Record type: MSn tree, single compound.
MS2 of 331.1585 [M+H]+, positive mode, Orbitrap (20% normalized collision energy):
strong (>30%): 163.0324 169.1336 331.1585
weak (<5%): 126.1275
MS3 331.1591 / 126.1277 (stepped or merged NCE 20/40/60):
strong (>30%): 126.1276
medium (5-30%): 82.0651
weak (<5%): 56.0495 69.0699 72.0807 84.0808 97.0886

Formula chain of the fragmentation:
C17H23N4OS+, minus C9H7N3OS gives C8H16N+
Question: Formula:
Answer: C17H22N4OS
Question: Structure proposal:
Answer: c1cccc(-c2nsc(C(=O)NCC3CCN(CC)CC3)n2)c1
